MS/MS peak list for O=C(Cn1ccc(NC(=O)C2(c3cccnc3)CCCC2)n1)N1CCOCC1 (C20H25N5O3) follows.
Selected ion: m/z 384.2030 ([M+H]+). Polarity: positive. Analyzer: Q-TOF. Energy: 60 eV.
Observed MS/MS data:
ProductMz:
92.050 96.056 100.076 117.058 118.066 119.073 122.035 130.065 131.073 144.081 146.097
height:
592 186 124 141 269 153 90 87 83 136 999
label:
[C6H6N+] [C4H6N3+] [C5H10NO+] [C8H7N+] [C8H8N+] [C8H9N+] [C5H4N3O+] [C9H8N+] [C9H9N+] [C10H10N+] [C10H12N+]
